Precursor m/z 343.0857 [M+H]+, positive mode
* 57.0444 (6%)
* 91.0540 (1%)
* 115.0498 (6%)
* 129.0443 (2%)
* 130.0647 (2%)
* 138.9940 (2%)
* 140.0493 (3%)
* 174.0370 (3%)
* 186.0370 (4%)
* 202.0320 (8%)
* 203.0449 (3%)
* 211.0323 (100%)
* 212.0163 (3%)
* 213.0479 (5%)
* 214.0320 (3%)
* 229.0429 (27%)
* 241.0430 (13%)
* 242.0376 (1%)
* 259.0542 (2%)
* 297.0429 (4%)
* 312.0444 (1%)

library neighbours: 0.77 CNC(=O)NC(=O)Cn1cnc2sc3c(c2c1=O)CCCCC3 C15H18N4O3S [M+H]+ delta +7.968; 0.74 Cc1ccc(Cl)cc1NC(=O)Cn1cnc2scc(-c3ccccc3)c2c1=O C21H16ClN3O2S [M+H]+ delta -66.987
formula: C16H14N4O3S
precursor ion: C16H15N4O3S+
fragments: 241.0430 C13H9N2OS+, 229.0429 C12H9N2OS+, 211.0323 C12H7N2S+
smiles: CNC(=O)NC(=O)Cn1cnc2sc(-c3ccccc3)cc2c1=O
name: N-(methylcarbamoyl)-2-(4-oxo-6-phenylthieno[2,3-d]pyrimidin-3-yl)acetamide
instrument: Orbitrap ID-X
collision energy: NCE 60%
